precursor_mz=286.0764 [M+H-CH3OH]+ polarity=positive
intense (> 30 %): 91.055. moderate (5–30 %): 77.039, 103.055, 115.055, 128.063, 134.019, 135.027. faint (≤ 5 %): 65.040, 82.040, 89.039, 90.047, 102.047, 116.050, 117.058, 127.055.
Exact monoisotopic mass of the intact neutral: 317.0946
Elemental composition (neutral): C14H15N5O2S
Which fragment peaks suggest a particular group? 91.055 = benzyl/tropylium; 77.039 = phenyl
Resolved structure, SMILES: COC(CSc1nnc(Cn2cncn2)o1)c1ccccc1
Which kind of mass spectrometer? Bruker timsTOF Pro 2
CE: 60 eV
Collision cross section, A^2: 176.9
